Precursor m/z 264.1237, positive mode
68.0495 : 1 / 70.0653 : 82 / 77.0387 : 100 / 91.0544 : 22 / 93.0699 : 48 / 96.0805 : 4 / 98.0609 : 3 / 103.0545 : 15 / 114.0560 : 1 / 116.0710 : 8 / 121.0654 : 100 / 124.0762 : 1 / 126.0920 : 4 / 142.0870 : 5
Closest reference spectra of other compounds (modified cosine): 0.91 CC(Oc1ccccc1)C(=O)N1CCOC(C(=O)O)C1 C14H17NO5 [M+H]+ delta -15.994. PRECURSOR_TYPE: [M+H]+. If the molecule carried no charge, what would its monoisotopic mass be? 263.1158. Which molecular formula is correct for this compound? C14H17NO4. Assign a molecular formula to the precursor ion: C14H18NO4+. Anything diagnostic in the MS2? 77.0387 = phenyl, 70.0653 = pyrrolinium (proline/pyrrolidine immonium). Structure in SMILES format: CC(Oc1ccccc1)C(=O)N1CCCC1C(=O)O. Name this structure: (2R)-1-(2-phenoxypropanoyl)pyrrolidine-2-carboxylic acid. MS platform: Bruker timsTOF Pro 2. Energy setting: 40 eV. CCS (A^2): 158.0.
